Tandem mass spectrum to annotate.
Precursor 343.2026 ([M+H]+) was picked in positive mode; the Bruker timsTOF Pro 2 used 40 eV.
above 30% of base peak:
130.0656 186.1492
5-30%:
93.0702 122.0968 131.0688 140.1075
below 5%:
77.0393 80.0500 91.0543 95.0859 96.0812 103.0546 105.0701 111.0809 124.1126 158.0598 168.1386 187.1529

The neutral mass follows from [M+H]+ as 343.2026 - 1.0073 = 342.1953 Da.
Candidates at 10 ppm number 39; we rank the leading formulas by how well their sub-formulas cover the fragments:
C14H27N6O2P +5.9 ppm, 94%
C20H26N2O3 +2.9 ppm, 93%
C13H23FN8O2 +7.4 ppm, 93%
C13H26N8OS +0.9 ppm, 73%
Tie-break: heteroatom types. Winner C20H26N2O3 (+2.9 ppm, RDBE 9); runner-up C14H27N6O2P needs more element kinds.
The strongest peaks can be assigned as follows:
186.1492 C10H20NO2+, loss of C10H7NO
140.1075 C8H14NO+, loss of C12H13NO2
130.0656 C9H8N+, loss of C11H19NO3; indolylmethyl (quinolinium)
122.0968 C8H12N+, loss of C12H15NO3
93.0702 C7H9+, loss of C13H18N2O3
Suggested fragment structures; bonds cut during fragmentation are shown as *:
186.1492 *N1CCC2(CC1)C(O)CC2OCC
140.1075 *C1CC(O)C12CCN(*)CC2
130.0656 *Cc1c[nH]c2ccccc12
The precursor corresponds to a C20H26N2O3 species with structure CCOC1CC(O)C12CCN(C(=O)Cc1c[nH]c3ccccc13)CC2.
